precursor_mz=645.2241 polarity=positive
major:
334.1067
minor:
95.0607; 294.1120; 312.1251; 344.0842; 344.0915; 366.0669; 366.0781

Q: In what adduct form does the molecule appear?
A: [2M+Na]+
Q: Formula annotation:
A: C15H18FNO5
Q: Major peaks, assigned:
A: 334.1067 C15H18FNNaO5+
Q: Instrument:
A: Bruker timsTOF Pro 2
Q: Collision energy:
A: 40 eV
Q: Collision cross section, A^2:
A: 232.7
